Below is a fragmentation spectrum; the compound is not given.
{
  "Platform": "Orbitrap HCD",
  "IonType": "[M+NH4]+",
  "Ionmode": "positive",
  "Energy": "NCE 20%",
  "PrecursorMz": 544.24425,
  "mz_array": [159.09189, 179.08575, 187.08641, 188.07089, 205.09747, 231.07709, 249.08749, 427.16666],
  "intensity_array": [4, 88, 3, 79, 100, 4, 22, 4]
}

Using [M+NH4]+, the arithmetic 544.24425 - 18.0338 gives 526.2104 Da for M.
Note: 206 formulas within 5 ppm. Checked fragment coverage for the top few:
C31H30N2O6 +0.1 ppm, 100%
C22H32FN6O6P -0.1 ppm, 100%
C21H28F2N8O6 +0.8 ppm, 100%
Tied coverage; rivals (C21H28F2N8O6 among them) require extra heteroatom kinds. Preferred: C31H30N2O6, +0.1 ppm, RDBE 18.
Product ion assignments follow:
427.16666 C26H23N2O4+, loss of C5H11NO2
249.08749 C12H13N2O4+, loss of C19H21NO2
231.07709 C12H11N2O3+, loss of C19H23NO3
205.09747 C11H13N2O2+, loss of C20H21NO4
188.07089 C11H10NO2+, loss of C20H24N2O4
179.08575 C14H11+, loss of C17H23N3O6
159.09189 C10H11N2+, loss of C21H23NO6; tryptophan immonium
Thus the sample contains Fmoc-D-Trp(Boc)-OH (C31H30N2O6), drawn as CC(C)(C)OC(=O)n1cc(CC(NC(=O)OCC2c3ccccc3-c3ccccc32)C(=O)O)c2ccccc21.
